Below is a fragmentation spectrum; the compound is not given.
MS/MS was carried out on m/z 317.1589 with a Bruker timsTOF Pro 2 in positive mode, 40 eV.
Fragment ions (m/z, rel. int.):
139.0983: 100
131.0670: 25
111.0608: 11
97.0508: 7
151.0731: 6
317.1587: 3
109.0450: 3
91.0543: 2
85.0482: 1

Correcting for [M+H]+, the parent compound comes out at 317.1589 - 1.0073 = 316.1516 Da.
Taking C14H19F3N4O from the 38 candidates at 10 ppm (+1.7 ppm error, RDBE 6).
Here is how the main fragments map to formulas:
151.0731 C7H10F3+, loss of C7H10N4O
139.0983 C6H11N4+, loss of C8H9F3O
131.0670 C7H9F2+, loss of C7H11FN4O
111.0608 C7H8F+, loss of C7H12F2N4O
97.0508 C3H5N4+, loss of C11H15F3O
Parts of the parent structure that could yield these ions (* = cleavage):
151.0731 *C1CCCC(C(F)(F)F)C1
139.0983 *N1CC(C)Cn2ncnc21
The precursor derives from 6-methyl-4-[3-(trifluoromethyl)cyclohexanecarbonyl]-4H,5H,6H,7H-[1,2,4]triazolo[1,5-a]pyrimidine (C14H19F3N4O), SMILES CC1CN(C(=O)C2CCCC(C(F)(F)F)C2)c2ncnn2C1.
